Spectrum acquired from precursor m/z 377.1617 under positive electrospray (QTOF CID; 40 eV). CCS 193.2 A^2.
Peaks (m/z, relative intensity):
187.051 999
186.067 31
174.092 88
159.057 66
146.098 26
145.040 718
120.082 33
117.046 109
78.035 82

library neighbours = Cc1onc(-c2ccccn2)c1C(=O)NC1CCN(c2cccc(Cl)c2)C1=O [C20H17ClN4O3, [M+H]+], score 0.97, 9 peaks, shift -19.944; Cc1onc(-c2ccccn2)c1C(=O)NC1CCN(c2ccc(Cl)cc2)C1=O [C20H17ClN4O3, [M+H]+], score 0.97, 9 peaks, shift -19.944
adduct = [M+H]+
formula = C21H20N4O3
smiles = n1oc(C)c(C(=O)NC2CCN(c3ccc(C)cc3)C2=O)c1-c1ccccn1
name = 5-methyl-N-[1-(4-methylphenyl)-2-oxopyrrolidin-3-yl]-3-(pyridin-2-yl)-1,2-oxazole-4-carboxamide
